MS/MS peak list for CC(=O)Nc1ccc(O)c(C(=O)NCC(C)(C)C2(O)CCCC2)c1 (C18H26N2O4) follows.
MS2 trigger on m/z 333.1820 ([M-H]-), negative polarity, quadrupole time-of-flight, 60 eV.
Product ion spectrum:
high (> 30 %) | 107.037 133.040 [C7H5N2O-] 150.056 [C8H8NO2-]
mid (5–30 %) | 132.034 [C7H4N2O-] 134.025 [C7H4NO2-] 149.048 [C8H7NO2-] 151.052 [C7H7N2O2-] 175.050 [C9H7N2O2-]
